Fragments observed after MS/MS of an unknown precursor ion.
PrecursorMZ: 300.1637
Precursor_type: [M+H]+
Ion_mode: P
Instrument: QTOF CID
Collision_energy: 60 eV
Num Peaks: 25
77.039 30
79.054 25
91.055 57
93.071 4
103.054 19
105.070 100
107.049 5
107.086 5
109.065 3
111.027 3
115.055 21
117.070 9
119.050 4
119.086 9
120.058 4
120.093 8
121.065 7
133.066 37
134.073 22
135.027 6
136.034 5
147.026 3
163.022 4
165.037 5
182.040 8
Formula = C15H25NO3S
Name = 2-ethoxy-4-methyl-5-(propan-2-yl)-N-propylbenzene-1-sulfonamide
Smiles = CCCNS(=O)(=O)c1cc(C(C)C)c(C)cc1OCC
